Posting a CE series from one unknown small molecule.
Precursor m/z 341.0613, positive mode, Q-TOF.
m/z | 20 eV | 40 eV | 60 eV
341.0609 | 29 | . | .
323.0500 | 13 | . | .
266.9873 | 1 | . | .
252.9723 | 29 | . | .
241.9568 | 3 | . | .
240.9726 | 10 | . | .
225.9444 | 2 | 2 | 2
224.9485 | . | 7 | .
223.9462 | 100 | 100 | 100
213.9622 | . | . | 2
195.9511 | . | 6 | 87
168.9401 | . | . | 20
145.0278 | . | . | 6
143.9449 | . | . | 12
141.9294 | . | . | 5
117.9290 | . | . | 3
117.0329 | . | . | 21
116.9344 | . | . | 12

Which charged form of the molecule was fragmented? [M+H]+. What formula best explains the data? C13H17BrN4O2. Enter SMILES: n1cc(C(=O)NCC(O)C(C)(C)C)c2ncc(Br)cn12. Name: 6-bromo-N-(2-hydroxy-3,3-dimethylbutyl)pyrazolo[1,5-a]pyrimidine-3-carboxamide.
